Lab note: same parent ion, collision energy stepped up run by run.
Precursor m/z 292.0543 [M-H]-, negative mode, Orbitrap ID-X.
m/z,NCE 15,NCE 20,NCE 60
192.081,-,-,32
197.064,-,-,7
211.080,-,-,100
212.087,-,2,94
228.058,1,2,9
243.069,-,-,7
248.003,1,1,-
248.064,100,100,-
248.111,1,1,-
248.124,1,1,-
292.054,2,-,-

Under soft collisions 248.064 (C14H12ClFN-) leads; under hard collisions 211.080 (C14H10FN-) leads.
Which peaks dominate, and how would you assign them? 248.064 C14H12ClFN-; 212.087 C14H11FN-; 211.080 C14H10FN-; 192.081 C14H10N-. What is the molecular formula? C15H13ClFNO2. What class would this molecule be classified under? Benzene and substituted derivatives / Toluenes. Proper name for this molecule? Lumiracoxib. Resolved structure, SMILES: Cc1ccc(Nc2c(F)cccc2Cl)c(CC(=O)O)c1.
